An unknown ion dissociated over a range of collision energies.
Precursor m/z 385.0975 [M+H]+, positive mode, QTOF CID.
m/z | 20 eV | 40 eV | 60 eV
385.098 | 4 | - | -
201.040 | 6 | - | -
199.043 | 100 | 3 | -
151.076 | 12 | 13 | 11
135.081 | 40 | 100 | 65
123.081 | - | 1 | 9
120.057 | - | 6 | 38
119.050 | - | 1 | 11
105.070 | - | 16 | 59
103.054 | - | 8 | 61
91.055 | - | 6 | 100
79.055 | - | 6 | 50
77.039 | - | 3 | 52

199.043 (C9H11O3S+) dominates at low energy and 91.055 (C7H7+) at high energy.
FRAGMENTS: 199.043 C9H11O3S+; 135.081 C9H11O+; 119.050 C8H7O+; 105.070 C8H9+; 103.054 C8H7+; 91.055 C7H7+; 79.055 C6H7+; 77.039 C6H5+
FORMULA: C18H16N4O4S
SMILES: COc1cc(C)c(S(=O)(=O)Nc2nnc(-c3cccc(C#N)c3)o2)cc1C
NAME: N-[5-(3-cyanophenyl)-1,3,4-oxadiazol-2-yl]-4-methoxy-2,5-dimethylbenzene-1-sulfonamide
